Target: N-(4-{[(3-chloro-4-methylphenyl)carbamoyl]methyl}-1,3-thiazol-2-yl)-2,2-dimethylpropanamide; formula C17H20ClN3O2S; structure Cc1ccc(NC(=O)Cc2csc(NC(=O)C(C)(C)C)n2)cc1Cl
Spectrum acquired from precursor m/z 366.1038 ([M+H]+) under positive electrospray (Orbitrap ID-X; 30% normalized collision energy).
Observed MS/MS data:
"Product m/z","Abund","ion"
"57.0698","20","C4H9+"
"197.0742","100","C9H13N2OS+"
"225.0692","17","C10H13N2O2S+"
"348.0925","3","C17H19ClN3OS+"
"366.1031","18","C17H21ClN3O2S+"
